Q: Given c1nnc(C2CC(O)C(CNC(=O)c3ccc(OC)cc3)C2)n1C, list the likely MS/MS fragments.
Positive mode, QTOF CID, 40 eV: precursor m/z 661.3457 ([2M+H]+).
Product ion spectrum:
ms2 = [(135.0450, 5), (162.1029, 4), (179.1309, 2), (313.1668, 16), (331.1773, 100)]
